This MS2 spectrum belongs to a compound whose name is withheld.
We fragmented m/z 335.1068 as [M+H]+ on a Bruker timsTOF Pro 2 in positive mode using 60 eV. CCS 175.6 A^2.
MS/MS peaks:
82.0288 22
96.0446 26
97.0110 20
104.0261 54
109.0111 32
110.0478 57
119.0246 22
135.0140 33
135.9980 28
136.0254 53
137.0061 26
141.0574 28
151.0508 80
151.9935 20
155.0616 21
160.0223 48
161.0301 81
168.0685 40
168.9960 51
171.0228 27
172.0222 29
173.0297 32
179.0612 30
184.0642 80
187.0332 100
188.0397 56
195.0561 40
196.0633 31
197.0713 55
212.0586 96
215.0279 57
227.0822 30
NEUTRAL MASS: 334.0987
FORMULA: C16H18N2O4S
GROUPS: amide; sulfone; methoxy; benzene ring; pyridine
SMILES: COc1ccc(NC(=O)c2ccccc2S(=O)(=O)C(C)C)cn1
